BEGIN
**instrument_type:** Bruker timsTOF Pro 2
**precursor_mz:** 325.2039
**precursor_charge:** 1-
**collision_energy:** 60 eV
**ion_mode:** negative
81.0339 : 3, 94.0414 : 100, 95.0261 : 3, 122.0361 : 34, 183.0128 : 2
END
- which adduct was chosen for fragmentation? [M-H]-
- Write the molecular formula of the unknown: C19H26N4O
- Assigned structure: C(CC(=O)NCC1(c2ccccc2)CCCCCC1)c1nnc[nH]1
